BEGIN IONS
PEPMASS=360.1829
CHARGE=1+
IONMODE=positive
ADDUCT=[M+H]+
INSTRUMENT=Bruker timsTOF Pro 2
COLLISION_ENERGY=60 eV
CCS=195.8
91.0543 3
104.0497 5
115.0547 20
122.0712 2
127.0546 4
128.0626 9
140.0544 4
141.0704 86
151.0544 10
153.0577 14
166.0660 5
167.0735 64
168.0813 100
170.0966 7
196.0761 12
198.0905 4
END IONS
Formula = C21H21N5O
Smiles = Cc1nc(-c2ccccc2)ccc1C(=O)N1CCN(c2ncccn2)CC1
